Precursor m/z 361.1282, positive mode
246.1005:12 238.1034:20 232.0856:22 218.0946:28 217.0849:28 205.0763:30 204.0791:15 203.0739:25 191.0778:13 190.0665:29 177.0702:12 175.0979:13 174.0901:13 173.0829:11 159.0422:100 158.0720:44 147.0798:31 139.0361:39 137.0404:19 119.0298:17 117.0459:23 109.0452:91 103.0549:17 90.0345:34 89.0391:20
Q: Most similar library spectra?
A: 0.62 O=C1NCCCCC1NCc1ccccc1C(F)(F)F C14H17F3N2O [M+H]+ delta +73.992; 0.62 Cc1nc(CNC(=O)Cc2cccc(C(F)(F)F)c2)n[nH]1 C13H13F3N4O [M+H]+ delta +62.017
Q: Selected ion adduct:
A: [M+H]+
Q: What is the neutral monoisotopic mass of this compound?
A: 360.1198
Q: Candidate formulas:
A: C10H22FN4O7P (-0.3 ppm), C18H15F3N4O (+3.1 ppm), C10H25N4O6PS (-6.4 ppm); 99 CHNOPSFCl formulas within 10 ppm
Q: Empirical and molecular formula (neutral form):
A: C18H15F3N4O
Q: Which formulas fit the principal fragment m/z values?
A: 159.0422 C8H6F3+, 109.0452 C7H6F+, 89.0391 C7H5+
Q: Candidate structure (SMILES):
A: FC(F)(F)c1ccccc1CC(=O)Nc1cccc(-c2n[nH]c(C)n2)c1
Q: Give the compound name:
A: N-[3-(5-methyl-1H-1,2,4-triazol-3-yl)phenyl]-2-[2-(trifluoromethyl)phenyl]acetamide
Q: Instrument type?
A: Bruker timsTOF Pro 2
Q: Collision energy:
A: 60 eV
Q: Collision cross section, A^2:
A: 188.1
